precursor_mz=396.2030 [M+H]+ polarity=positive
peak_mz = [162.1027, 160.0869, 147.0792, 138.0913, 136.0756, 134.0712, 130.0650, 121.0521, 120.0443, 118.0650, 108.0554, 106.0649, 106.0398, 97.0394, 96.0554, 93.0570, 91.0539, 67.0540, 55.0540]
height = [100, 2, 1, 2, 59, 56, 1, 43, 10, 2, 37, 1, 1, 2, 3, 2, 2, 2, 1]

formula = C21H25N5O3
precursor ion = C21H26N5O3+
rdbe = 12
smiles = COc1ccccc1N1CC(C(=O)NC2CCCN(c3ncccn3)C2)CC1=O
instrument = Orbitrap ID-X
collision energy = NCE 60
